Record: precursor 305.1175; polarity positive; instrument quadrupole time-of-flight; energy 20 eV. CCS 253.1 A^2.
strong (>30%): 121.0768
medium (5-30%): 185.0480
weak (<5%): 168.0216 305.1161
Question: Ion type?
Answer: [M+H]+
Question: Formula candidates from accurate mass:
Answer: C15H19F3OS (-2.1 ppm), C15H17ClN4O (+3.7 ppm), C13H21O6P (+8.7 ppm), C11H23F2O3PS (+9.4 ppm), C9H16N6O6 (-9.6 ppm); 50 CHNOPSFCl formulas within 10 ppm
Question: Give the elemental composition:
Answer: C15H17ClN4O
Question: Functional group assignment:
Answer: amide; aniline nitrogen; benzene ring; pyrazole; aryl chloride
Question: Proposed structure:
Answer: CNc1ccc(Cl)c(C(=O)NC2CCCc3cn[nH]c32)c1
